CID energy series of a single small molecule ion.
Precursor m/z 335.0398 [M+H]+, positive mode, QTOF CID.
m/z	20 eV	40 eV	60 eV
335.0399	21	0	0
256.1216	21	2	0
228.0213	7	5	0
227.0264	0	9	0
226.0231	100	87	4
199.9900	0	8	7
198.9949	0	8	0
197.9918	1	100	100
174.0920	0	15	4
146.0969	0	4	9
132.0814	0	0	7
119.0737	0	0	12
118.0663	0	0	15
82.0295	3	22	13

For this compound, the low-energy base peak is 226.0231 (C10H13BrN+) and the high-energy base peak is 197.9918 (C8H9BrN+).
FRAGMENTS: 256.1216 C15H16N2O2+, 226.0231 C10H13BrN+, 197.9918 C8H9BrN+, 174.0920 C11H12NO+, 82.0295 C4H4NO+
FORMULA: C15H15BrN2O2
SMILES: Cc1cc(Br)c2c(c1)CCCN2C(=O)Cc1ccon1
